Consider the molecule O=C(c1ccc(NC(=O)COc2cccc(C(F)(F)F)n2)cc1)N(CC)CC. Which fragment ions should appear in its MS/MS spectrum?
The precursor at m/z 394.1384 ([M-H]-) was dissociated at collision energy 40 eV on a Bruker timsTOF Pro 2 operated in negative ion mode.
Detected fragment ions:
strong (>30%): 162.0170 [C6H3F3NO-]
medium (5-30%): 336.1341 [C17H17F3N3O-]
CCS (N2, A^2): 200.4
